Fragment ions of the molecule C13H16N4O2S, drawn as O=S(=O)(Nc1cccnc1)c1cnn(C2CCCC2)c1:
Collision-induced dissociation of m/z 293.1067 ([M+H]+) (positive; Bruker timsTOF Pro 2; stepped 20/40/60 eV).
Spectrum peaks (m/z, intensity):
Tall (above 30% of base peak): 293.107 [C13H17N4O2S+]; 94.053 [C5H6N2+]
Medium (5-30%): 225.045 [C8H9N4O2S+]; 157.007 [C5H5N2O2S+]; 93.045 [C5H5N2+]; 67.042
Short (below 5%): 137.108 [C8H13N2+]; 69.045 [C3H5N2+]
